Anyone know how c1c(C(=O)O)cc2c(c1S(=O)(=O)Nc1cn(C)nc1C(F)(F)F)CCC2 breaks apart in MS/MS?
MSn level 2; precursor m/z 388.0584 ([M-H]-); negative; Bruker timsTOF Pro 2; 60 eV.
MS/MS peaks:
  ion at 164.0438, 100
  ion at 149.0204, 64
  ion at 68.9949, 14
  ion at 117.0704, 4
  ion at 125.0035, 4
  ion at 96.0061, 3
